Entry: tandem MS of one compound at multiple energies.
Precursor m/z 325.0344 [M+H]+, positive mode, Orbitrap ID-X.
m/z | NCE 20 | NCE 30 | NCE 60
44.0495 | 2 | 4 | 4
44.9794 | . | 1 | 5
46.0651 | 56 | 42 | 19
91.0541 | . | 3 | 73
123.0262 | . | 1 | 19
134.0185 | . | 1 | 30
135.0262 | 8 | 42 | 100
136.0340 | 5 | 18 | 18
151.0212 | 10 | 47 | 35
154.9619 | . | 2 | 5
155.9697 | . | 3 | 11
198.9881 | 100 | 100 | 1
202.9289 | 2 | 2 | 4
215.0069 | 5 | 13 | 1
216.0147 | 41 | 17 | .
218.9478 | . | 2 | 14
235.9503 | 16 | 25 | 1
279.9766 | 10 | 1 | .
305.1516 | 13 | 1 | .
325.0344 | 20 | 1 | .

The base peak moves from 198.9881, C8H7O2S2+, at the lowest energy to 135.0262, C8H7S+, at the highest.
FORMULA	C10H16N2O4S3
NAME	dorzolamide
SMILES	CCNC1CC(C)S(=O)(=O)c2sc(S(N)(=O)=O)cc21
